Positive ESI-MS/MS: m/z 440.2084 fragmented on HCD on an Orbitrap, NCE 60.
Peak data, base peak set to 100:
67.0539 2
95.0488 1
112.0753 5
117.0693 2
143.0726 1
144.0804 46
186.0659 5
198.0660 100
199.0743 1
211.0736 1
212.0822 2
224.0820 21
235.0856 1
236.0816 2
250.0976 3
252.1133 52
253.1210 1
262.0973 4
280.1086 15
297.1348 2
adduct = [M+H]+
fragments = 280.1086 C16H14N3O2+; 262.0973 C16H12N3O+; 252.1133 C15H14N3O+; 224.0820 C13H10N3O+; 198.0660 C11H8N3O+; 186.0659 C10H8N3O+; 144.0804 C10H10N+; 112.0753 C6H10NO+
formula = C26H25N5O2
rdbe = 17
smiles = O=C(NCCc1c[nH]c2ccccc12)C1CCN(c2ncnc3c2oc2ccccc23)CC1
